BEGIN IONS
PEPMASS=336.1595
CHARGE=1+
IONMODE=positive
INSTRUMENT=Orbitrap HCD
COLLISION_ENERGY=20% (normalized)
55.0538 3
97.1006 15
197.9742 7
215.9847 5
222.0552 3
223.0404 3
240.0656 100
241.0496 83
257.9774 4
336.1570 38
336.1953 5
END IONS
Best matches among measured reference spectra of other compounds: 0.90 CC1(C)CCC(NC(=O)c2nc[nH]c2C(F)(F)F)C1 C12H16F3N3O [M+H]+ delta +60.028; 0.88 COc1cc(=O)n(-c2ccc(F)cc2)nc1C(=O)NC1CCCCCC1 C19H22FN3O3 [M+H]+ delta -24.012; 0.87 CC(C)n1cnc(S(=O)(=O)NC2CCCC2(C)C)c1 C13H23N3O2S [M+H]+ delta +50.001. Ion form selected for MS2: [M+H]+. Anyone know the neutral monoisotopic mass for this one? 335.1521. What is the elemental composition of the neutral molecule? C21H21NO3. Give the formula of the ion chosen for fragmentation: C21H22NO3+. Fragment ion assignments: 240.0656 C14H10NO3+; 222.0552 C14H8NO2+; 97.1006 C7H13+; 55.0538 C4H7+. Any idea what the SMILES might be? CC1CCCCC1NC(=O)c1cc2c(ccc3ccccc32)oc1=O.
